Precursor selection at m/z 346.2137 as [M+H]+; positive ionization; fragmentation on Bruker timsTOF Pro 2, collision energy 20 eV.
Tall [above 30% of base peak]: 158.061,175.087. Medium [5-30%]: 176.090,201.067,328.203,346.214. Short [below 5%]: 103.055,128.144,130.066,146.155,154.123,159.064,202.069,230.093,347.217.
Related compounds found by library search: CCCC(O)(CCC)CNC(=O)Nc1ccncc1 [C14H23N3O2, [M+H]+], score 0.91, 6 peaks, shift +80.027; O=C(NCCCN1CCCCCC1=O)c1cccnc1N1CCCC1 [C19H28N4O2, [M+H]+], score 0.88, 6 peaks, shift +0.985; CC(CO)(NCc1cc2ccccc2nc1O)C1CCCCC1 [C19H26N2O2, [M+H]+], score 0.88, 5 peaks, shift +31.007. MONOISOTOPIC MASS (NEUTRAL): 345.2052. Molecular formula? C19H27N3O3. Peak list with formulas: 201.067 C11H9N2O2+, 175.087 C10H11N2O+, 158.061 C10H8NO+. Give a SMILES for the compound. CC(C)C(O)C(C)(C)CNC(=O)NCc1coc(-c2ccccc2)n1.
